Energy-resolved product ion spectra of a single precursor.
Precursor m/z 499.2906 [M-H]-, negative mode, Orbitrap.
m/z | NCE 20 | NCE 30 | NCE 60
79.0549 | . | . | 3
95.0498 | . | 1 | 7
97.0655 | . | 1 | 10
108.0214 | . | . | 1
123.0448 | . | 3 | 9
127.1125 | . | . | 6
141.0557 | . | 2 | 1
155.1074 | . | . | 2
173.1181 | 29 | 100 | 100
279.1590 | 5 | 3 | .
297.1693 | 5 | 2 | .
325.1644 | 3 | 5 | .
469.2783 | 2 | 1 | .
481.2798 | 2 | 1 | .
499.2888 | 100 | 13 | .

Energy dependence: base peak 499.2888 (C26H43O9-) at low CE -> 173.1181 (C9H17O3-) at high CE.
1. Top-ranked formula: C26H44O9
2. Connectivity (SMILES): CC(=CC(=O)OCCCCCCCCC(=O)O)CC1OCC(CC2OC2C(C)C(C)O)C(O)C1O
3. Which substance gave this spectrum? Mupirocin
4. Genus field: Pseudomonas
